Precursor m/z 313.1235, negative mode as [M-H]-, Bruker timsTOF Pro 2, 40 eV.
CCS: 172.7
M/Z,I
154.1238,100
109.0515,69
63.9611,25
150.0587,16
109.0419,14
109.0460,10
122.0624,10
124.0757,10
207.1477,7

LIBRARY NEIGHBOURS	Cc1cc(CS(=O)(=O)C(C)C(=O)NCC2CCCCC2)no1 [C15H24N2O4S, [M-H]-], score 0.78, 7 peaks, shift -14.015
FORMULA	C14H22N2O4S
PRECURSOR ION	C14H21N2O4S-
FRAGMENTS	154.1238 C9H16NO-; 150.0587 C5H12NO2S-; 124.0757 C7H10NO-; 63.9611 O2S-
SMILES	Cc1cc(CS(=O)(=O)C(C)C(=O)NC2CCCCC2)no1
